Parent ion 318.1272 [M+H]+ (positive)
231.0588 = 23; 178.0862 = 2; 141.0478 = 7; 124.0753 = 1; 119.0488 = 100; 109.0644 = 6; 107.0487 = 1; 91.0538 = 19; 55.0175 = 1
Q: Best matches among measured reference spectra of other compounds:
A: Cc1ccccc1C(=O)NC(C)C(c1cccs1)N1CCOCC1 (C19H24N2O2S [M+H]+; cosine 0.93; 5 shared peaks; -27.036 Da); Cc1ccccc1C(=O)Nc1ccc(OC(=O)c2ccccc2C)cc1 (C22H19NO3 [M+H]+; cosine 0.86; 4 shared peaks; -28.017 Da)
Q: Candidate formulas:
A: C16H19N3O2S (+0.4 ppm), C13H17F2N3O4 (+3.8 ppm), C10H22Cl2FN5O (+4.4 ppm); 24 CHNOPSFCl formulas within 5 ppm
Q: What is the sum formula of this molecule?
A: C16H19N3O2S
Q: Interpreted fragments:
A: 231.0588 C12H11N2OS+; 119.0488 C8H7O+; 91.0538 C7H7+
Q: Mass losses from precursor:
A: C4H9NO (morpholine) to 231.0588
Q: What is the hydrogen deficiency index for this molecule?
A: 9
Q: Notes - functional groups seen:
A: amide, tertiary amine, benzene ring, morpholine, thiazole
Q: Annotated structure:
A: Cc1cccc(C(=O)Nc2ncc(CN3CCOCC3)s2)c1
Q: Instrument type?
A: Orbitrap ID-X
Q: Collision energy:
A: NCE 20/30/60 merged
